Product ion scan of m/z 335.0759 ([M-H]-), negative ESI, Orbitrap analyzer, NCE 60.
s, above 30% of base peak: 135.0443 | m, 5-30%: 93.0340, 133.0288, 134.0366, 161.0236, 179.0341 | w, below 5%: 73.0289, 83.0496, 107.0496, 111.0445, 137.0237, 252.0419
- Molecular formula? C16H16O8
- Chemical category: Phenylpropanoids and polyketides > Cinnamic acids and derivatives
- From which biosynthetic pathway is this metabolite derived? Shikimates and Phenylpropanoids; Phenylpropanoids (C6-C3); Cinnamic acids and derivatives
- SMILES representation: O=C(C=Cc1ccc(O)c(O)c1)OC1CC(C(=O)O)=CC(O)C1O
- What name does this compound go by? 5-O-Caffeoylshikimic acid
- List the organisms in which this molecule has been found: Sarcandra glabra, Pteridium aquilinum, Equisetum bogotense and 14 more
